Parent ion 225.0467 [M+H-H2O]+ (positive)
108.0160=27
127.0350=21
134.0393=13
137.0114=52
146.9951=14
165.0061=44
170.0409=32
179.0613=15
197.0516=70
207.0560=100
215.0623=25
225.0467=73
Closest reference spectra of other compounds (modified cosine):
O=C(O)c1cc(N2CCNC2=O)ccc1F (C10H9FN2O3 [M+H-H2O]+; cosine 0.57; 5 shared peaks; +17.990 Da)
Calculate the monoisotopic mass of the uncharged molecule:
242.0503
Candidate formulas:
C6H7FN8S (+0.6 ppm), C10H8F2N2O3 (-1.3 ppm), C11H12FO3P (-3.4 ppm), C12H12ClFO2 (-4.1 ppm); 12 CHNOPSFCl formulas within 5 ppm
Formula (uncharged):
C10H8F2N2O3
Fragment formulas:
197.0516 C9H7F2N2O+, 170.0409 C8H6F2NO+, 134.0393 C8H5FN+
Characteristic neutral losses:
CO (carbon monoxide) to 197.0516
Deduced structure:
O=C(O)c1cc(N2CCNC2=O)c(F)cc1F
Which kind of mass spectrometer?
Orbitrap ID-X
Collision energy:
30% (normalized)
